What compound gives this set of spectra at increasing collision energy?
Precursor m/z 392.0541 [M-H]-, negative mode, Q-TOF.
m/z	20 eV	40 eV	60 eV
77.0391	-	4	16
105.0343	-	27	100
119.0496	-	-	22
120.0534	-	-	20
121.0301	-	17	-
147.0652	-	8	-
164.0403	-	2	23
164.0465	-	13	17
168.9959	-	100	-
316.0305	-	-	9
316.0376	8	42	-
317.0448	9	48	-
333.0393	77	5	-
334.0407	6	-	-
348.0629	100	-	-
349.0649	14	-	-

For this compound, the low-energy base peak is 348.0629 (C13H13F3N3O3S-) and the high-energy base peak is 105.0343 (C7H5O-).
1. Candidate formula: C14H14F3N3O5S
2. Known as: 2-(4-methoxy-3-{[1-methyl-3-(trifluoromethyl)-1H-pyrazol-4-yl]sulfamoyl}phenyl)acetic acid
3. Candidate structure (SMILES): O=C(O)Cc1ccc(OC)c(S(=O)(=O)Nc2cn(C)nc2C(F)(F)F)c1
